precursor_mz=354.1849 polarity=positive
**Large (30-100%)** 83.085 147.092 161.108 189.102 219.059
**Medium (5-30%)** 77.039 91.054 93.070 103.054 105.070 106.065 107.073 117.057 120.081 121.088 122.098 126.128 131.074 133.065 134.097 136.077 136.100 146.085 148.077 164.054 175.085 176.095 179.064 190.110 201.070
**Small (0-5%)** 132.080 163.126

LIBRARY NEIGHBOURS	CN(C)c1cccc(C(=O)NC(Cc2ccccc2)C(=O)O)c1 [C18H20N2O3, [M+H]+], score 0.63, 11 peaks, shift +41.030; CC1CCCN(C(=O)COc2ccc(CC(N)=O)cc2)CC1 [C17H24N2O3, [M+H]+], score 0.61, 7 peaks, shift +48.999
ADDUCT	[M+H]+
NEUTRAL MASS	353.1773
FORMULA	C17H27N3O3S
FRAGMENTS	219.059 C11H11N2OS+, 189.102 C11H13N2O+, 161.108 C10H13N2+, 126.128 C8H16N+, 83.085 C6H11+
RDBE	6
SMILES	Cc1cc(S(N)(=O)=O)cc(NC(=O)CN(C)C2CCCCC2)c1C
INSTRUMENT	Bruker timsTOF Pro 2
COLLISION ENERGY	60 eV
CCS	188.2
